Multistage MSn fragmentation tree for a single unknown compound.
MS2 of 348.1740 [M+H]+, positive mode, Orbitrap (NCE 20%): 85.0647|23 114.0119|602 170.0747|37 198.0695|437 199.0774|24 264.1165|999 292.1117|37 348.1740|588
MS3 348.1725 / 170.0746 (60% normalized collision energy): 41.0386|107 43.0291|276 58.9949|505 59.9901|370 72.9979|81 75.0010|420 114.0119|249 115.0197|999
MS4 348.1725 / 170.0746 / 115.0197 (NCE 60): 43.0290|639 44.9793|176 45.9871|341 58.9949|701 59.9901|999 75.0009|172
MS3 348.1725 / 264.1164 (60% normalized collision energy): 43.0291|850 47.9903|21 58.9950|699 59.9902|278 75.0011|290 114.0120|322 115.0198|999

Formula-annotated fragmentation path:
C18H26N3O2S+, minus C11H14O2 gives C7H12N3S+, minus C4H7 gives C3H5N3S+
C18H26N3O2S+, minus C5H8O gives C13H18N3OS+
- Candidate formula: C18H25N3O2S
- Suggested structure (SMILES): CCCCC(=O)Nc1nnc(COc2ccc(C(C)(C)C)cc2)s1
